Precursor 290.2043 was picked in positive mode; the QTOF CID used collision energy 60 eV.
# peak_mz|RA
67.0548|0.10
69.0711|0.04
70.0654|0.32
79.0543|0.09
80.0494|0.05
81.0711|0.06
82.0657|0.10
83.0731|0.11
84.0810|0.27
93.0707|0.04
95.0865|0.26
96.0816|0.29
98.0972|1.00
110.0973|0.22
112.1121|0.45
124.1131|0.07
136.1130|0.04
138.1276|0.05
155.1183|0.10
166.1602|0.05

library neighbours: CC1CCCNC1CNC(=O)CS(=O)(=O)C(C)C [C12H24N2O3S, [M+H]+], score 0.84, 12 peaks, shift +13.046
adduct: [M+H]+
formula: C14H25F2N3O
precursor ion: C14H26F2N3O+
fragments: 112.1121 C7H14N+, 98.0972 C6H12N+, 70.0654 C4H8N+
diagnostic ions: 84.0810 = tetrahydropyridinium (piperidine type)
smiles: CC(NC(=O)NCC(F)F)C1CCCN(C2CCC2)C1
